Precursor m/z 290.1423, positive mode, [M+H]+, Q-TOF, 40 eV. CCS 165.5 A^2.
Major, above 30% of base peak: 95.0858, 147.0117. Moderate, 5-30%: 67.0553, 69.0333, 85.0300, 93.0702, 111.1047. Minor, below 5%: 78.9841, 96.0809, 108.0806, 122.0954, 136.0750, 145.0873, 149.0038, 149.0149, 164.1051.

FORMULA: C13H23NO4S
SMILES: COC1C(C)C(NC(=O)C2(S(C)(=O)=O)CC2)C1(C)C
